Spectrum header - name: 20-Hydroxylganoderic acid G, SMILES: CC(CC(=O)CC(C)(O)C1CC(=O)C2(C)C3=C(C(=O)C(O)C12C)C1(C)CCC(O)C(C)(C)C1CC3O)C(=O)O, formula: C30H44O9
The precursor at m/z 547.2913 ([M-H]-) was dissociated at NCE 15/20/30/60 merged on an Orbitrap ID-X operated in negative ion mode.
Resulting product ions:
strong (>30%): 129.0551 [C6H9O3-]
medium (5-30%): 111.0449 [C6H7O2-] 267.0656 417.2276 [C24H33O6-] 529.2801 [C30H41O8-]
weak (<5%): 85.0655 [C5H9O-] 265.1445 [C15H21O4-] 295.0601 301.1811 [C19H25O3-] 399.2174 [C24H31O5-]
